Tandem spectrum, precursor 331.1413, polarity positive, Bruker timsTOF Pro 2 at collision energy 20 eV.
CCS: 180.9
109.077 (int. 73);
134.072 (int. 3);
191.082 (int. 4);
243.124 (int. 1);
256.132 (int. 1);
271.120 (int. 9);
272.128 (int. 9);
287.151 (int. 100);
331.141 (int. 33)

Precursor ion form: [M+H]+. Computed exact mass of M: 330.1328. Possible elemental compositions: C19H17F3N2 (-1.1 ppm), C14H23N2O5P (-1.3 ppm), C16H24ClFN2S (+2.3 ppm), C16H18N4O4 (+3.7 ppm), C18H25Cl2F (+6.9 ppm); 57 CHNOPSFCl formulas within 10 ppm. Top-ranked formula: C16H18N4O4. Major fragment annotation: 287.151 C15H19N4O2+; 271.120 C14H15N4O2+; 191.082 C10H11N2O2+; 109.077 C6H9N2+. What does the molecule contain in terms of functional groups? methoxy; benzene ring; pyrazole. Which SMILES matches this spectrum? COc1ccc(-c2noc(=O)n2CCc2ccnn2C)cc1OC. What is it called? 3-(3,4-dimethoxyphenyl)-4-[2-(1-methyl-1H-pyrazol-5-yl)ethyl]-4,5-dihydro-1,2,4-oxadiazol-5-one.
